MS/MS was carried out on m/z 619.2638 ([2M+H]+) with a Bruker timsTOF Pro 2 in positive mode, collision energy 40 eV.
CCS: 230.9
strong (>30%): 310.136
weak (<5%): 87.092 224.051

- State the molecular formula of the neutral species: C15H17F2N3O2
- Anyone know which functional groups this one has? amide; lactam; primary amine; benzene ring; pyrrolidine; aryl fluoride
- Molecular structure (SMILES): NC1CCN(C(=O)C2CCN(c3ccc(F)c(F)c3)C2=O)C1
